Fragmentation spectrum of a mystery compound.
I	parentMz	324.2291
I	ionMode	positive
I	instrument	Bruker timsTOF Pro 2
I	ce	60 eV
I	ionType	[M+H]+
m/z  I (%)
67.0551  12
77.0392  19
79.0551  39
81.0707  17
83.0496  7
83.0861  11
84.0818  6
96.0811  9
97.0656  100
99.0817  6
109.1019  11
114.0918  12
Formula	C17H29N3O3
Smiles	Cc1noc(C(NC(C)CC2CCOCC2)C2CCOCC2)n1
